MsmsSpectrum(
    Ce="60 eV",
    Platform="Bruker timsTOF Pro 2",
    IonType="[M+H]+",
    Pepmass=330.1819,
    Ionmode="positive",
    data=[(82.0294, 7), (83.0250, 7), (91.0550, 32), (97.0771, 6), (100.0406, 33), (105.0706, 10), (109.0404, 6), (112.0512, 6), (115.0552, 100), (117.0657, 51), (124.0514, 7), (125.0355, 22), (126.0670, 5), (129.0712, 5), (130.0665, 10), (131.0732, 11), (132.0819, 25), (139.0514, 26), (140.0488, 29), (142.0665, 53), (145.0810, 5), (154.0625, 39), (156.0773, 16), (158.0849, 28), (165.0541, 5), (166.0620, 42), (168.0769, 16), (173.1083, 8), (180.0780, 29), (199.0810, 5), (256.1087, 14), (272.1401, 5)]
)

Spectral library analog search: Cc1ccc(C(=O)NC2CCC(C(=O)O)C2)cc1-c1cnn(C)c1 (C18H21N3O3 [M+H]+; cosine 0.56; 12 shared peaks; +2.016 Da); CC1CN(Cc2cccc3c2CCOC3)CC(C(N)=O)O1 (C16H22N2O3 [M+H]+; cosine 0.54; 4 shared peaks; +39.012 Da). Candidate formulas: C11H23N9OS (0.0 ppm), C15H24FN3O4 (-1.4 ppm), C18H23N3O3 (+2.1 ppm), C13H21F2N7O (-8.9 ppm); 35 CHNOPSFCl formulas within 10 ppm. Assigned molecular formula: C18H23N3O3. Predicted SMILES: n1c(OC)cc(OC)nc1N1CC(c2ccccc2C)OCC1C.
